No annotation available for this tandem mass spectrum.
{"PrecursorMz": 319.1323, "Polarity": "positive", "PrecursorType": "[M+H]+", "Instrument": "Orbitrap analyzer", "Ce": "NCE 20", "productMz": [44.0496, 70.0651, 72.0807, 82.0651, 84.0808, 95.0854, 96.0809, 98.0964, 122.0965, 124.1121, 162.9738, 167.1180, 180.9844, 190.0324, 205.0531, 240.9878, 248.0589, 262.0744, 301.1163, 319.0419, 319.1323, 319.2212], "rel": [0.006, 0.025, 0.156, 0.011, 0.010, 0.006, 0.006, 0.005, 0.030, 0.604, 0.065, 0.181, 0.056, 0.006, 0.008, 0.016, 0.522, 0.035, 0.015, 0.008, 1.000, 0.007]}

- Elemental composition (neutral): C16H19ClN4O
- Canonical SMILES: Clc1cccc(-c2nnc(NC3CCN(C4CC4)CC3)o2)c1
